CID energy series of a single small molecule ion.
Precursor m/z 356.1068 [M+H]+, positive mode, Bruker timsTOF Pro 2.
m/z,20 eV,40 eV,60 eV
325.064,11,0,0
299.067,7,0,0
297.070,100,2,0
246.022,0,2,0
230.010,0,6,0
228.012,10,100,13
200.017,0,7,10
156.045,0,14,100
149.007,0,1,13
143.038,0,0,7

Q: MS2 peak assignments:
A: 325.064 C17H13N2O3S+, 297.070 C16H13N2O2S+, 228.012 C12H6NO2S+
Q: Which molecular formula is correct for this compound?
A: C18H17N3O3S
Q: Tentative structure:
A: C1CCC(C(=O)NC)N1C(=O)c1csc(-c2cc3ccccc3o2)n1
